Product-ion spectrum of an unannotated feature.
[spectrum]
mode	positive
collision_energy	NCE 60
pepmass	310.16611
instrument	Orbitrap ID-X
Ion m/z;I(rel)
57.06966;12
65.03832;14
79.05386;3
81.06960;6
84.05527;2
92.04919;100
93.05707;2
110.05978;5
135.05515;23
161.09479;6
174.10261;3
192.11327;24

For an [M+H]+ ion, the uncharged species has mass 310.16611 - 1.0073 = 309.1588 Da.
Accurate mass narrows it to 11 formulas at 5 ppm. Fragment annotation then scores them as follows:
C17H19N5O -0.4 ppm, 100%
C12H19F4N5 +3.8 ppm, 70%
C16H23NO5 +3.9 ppm, 71%
C14H20FN5O2 -4.1 ppm, 100%
Result: C17H19N5O (-0.4 ppm, RDBE 11). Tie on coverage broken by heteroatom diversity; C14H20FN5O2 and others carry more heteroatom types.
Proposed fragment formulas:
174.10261 C10H12N3+, loss of C7H8N2O
161.09479 C9H11N3+, loss of C8H9N2O
135.05515 C7H7N2O+, loss of C10H13N3
92.04919 C6H6N+, loss of C11H14N4O
57.06966 C4H9+, loss of C13H11N5O; butyl cation
Annotation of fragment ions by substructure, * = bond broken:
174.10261 *c1cc(C(C)(C)C)n2nccc2n1
135.05515 *C(=O)NCc1cccnc1
92.04919 *Cc1cccnc1
57.06966 *C(C)(C)C
We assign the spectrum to 7-TERT-BUTYL-N-[(PYRIDIN-3-YL)METHYL]PYRAZOLO[1,5-A]PYRIMIDINE-5-CARBOXAMIDE, formula C17H19N5O, SMILES C(C)(C)(C)c1cc(C(=O)NCc2cccnc2)nc2ccnn12.
